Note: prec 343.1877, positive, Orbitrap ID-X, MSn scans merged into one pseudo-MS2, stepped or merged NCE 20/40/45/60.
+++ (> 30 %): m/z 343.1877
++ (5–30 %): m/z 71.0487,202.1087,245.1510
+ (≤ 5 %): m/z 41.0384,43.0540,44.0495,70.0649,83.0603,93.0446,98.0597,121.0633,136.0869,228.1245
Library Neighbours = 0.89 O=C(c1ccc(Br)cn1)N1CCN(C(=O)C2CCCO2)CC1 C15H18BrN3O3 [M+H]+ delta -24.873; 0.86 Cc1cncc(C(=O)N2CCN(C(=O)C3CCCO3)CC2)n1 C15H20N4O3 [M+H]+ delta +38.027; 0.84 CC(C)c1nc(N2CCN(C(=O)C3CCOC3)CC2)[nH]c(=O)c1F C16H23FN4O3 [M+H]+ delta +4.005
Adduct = [M+H]+
Candidate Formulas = C17H22N6O2 (0.0 ppm), C19H25F3O2 (-0.7 ppm), C16H32ClFO2S (+2.5 ppm), C16H26N2O6 (+3.9 ppm); 22 CHNOPSFCl formulas within 5 ppm
Formula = C17H22N6O2
Fragments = 245.1510 C12H17N6+, 202.1087 C10H12N5+, 71.0487 C4H7O+
Smiles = Cc1cnn(-c2cc(N3CCN(C(=O)C4CCCO4)CC3)ncn2)c1
Name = 4-(4-methyl-1H-pyrazol-1-yl)-6-[4-(oxolane-2-carbonyl)piperazin-1-yl]pyrimidine
